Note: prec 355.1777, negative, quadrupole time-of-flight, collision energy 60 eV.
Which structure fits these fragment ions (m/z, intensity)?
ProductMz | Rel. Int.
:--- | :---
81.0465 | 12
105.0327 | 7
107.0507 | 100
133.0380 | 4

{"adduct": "[M-H]-", "formula": "C19H24N4O3", "fragments": "107.0507 C7H7O-, 105.0327 C7H5O-, 81.0465 C4H5N2-", "smiles": "Cc1ccc(OCC(=O)NCC2CC(=O)N(C)C2c2cnn(C)c2)cc1", "name": "N-{[(2R,3S)-1-methyl-2-(1-methyl-1H-pyrazol-4-yl)-5-oxopyrrolidin-3-yl]methyl}-2-(4-methylphenoxy)acetamide"}
